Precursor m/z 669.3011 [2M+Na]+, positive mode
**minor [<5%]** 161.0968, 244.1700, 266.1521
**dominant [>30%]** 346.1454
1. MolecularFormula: C17H25NO3S
2. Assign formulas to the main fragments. 346.1454 C17H25NNaO3S+; 161.0968 C11H13O+
3. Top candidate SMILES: CC(C)(C)c1ccc(C(=O)NCC2(CS(C)(=O)=O)CC2)cc1
4. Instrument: Bruker timsTOF Pro 2
5. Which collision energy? 60 eV
6. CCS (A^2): 262.7
